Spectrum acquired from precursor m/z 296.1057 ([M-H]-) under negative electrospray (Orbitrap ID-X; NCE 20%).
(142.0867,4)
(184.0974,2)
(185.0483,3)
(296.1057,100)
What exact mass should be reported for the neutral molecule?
297.1132
Candidate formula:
C15H20ClNO3
Please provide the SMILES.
O=C(O)CC1CCN(CC(O)c2cccc(Cl)c2)CC1
